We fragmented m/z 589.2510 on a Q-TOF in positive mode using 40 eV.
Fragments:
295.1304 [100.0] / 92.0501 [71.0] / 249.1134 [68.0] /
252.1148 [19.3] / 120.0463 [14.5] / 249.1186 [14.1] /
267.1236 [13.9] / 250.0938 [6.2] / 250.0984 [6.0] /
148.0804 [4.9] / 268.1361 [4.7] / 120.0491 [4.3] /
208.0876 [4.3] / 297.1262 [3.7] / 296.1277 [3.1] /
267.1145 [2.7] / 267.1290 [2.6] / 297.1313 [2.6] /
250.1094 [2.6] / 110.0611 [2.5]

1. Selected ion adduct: [2M+H]+
2. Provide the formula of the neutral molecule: C15H14N6O
3. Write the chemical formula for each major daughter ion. 295.1304 C15H15N6O+, 120.0463 C7H6NO+, 92.0501 C6H6N+
4. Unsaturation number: 12
5. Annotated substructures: amide, benzene ring, pyridine
6. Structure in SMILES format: Cc1cccc(C(=O)Nc2cccc(-n3nnnc3C)c2)n1
